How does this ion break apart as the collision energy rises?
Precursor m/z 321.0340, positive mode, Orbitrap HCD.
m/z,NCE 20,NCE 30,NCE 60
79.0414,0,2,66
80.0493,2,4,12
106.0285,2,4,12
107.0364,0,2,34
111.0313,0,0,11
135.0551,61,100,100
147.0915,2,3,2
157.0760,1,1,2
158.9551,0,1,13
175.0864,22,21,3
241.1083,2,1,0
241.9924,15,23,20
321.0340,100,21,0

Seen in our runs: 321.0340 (C13H14BrN4O+) tops the low-energy scan, 135.0551 (C7H7N2O+) tops the high-energy scan.
Adduct	[M+H]+
Fragments	241.9924 C8H9BrN3O+, 175.0864 C10H11N2O+, 158.9551 C4H4BrN2+, 135.0551 C7H7N2O+, 107.0364 C6H5NO+, 106.0285 C6H4NO+, 80.0493 C5H6N+, 79.0414 C5H5N+
Formula	C13H13BrN4O
Smiles	c1cnccc1C(=O)N1CC(Cn2cc(Br)cn2)C1
